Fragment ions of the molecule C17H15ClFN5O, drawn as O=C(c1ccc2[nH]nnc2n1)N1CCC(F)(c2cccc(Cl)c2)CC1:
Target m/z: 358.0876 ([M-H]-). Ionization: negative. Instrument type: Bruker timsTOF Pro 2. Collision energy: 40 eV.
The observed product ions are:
mz 66.000, rel 329
mz 89.015, rel 58
mz 90.023, rel 45
mz 91.031, rel 163
mz 92.014, rel 124
mz 146.035, rel 174
mz 243.071, rel 432
mz 269.049, rel 1000
mz 310.076, rel 339
mz 330.082, rel 317
mz 338.082, rel 191
mz 358.088, rel 252
Ion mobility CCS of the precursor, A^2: 188.0
